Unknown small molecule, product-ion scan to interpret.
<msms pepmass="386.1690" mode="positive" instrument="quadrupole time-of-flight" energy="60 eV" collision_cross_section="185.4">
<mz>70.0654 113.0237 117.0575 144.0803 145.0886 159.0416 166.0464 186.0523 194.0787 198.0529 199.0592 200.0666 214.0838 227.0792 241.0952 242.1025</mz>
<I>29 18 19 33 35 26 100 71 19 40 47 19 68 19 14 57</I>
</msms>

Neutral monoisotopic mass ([M+H]+): 386.1690 - 1.0073 = 385.1617 Da
86 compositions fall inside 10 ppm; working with C18H22F3N3O3 (+1.0 ppm; RDBE 8).
Fragment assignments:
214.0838 C11H11F3N+, loss of C7H12N2O3
198.0529 C10H7F3N+, loss of C8H16N2O3
186.0523 C9H7F3N+, loss of C9H16N2O3
166.0464 C9H6F2N+, loss of C9H17FN2O3
70.0654 C4H8N+, loss of C14H15F3N2O3
Structure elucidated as CN1CCN(c2ccc(C(F)(F)F)cc2CNC(=O)C2(C(=O)O)CC2)CC1; its formula is C18H22F3N3O3.
